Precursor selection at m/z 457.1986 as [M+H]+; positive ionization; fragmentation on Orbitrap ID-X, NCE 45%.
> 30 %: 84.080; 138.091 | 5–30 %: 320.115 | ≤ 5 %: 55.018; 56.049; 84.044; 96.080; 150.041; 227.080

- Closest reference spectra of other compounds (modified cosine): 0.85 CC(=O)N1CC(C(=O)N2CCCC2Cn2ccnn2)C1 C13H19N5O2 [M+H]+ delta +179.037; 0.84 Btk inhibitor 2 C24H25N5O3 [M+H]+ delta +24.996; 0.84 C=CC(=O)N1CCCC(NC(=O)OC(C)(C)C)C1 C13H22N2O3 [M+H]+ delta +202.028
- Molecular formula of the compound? C25H24N6O3
- Which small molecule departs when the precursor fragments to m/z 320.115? C8H11NO
- Note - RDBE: 17
- Translate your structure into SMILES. C1C(n2c(=O)n(-c3ccc(Oc4ccccc4)cc3)c3c(N)ncnc32)CCCN1C(=O)C=C
